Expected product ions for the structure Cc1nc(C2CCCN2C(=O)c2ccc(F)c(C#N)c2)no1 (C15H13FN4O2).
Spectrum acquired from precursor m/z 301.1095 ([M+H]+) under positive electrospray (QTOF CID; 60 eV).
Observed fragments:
120.025:100[C7H3FN+] 100.018:40[C7H2N+] 148.020:35[C8H3FNO+] 148.031:34 149.028:8 99.010:4 93.014:3[C6H2F+]
CCS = 169.5
